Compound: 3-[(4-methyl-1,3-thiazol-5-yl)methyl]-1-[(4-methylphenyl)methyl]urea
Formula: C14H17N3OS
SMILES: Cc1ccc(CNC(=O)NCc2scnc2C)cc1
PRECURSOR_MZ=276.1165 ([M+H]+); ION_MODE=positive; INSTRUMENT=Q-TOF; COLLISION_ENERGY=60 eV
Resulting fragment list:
<peaks>
113.030,100;
112.022,44;
155.028,30;
105.071,19;
100.022,18;
85.011,10;
86.006,9;
77.039,8
</peaks>
CCS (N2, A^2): 168.7
